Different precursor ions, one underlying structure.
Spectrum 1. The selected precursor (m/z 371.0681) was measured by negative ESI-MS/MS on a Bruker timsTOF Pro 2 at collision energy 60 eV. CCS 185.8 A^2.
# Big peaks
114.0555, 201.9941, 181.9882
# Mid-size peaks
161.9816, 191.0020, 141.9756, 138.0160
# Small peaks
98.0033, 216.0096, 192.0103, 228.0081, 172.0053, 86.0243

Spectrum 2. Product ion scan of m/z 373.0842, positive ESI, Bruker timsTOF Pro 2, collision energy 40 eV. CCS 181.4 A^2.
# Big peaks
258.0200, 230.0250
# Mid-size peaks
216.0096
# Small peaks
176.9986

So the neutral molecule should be 372.0754 from 371.0681 as [M-H]-; 372.0769 from 373.0842 as [M+H]+.
FORMULA	C16H15F3N2O3S
FRAGMENTS	from the [M-H]- precursor, 216.0096 C9H5F3NS-; 201.9941 C8H3F3NS-; 181.9882 C8H2F2NS-; 161.9816 C8HFNS-; 114.0555 C5H8NO2-
SMILES	OC(=O)C1CCCN1C(=O)CCc1nc2cc(C(F)(F)F)ccc2s1
